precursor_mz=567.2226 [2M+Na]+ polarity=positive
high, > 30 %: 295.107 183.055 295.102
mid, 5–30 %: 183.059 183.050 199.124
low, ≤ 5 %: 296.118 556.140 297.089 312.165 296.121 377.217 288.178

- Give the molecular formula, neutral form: C15H16N2O3
- Which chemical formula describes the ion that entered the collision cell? C30H32N4NaO6+
- Putative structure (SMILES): CC(NC(=O)c1cccc2cc[nH]c12)(C(=O)O)C1CC1
- Instrument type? Bruker timsTOF Pro 2
- Collision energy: 20/40/60 eV combined
- Collision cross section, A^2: 228.7
